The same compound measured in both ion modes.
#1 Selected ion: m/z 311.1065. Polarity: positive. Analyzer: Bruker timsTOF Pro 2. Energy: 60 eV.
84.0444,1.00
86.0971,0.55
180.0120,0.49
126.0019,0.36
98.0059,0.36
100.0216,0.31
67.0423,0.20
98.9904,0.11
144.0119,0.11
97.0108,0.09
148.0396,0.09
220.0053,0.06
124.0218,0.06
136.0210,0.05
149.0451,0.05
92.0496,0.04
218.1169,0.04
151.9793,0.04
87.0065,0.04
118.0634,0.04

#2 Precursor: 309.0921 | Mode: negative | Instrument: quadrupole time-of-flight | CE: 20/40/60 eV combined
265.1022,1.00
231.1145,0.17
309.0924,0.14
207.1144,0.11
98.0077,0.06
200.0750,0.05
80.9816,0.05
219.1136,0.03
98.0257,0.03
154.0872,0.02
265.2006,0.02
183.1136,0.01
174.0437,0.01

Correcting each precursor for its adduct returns 310.0992 from 311.1065 as [M+H]+, 310.0994 from 309.0921 as [M-H]-.
Assigned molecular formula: C14H18N2O4S. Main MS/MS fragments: from the [M+H]+ precursor, 180.0120 C8H6NO2S+, 126.0019 C5H4NOS+, 98.0059 C4H4NS+, 86.0971 C5H12N+, 84.0444 C4H6NO+. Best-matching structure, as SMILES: CC(C)CN1CC(C(=O)Nc2cc(C(=O)O)cs2)CC1=O.
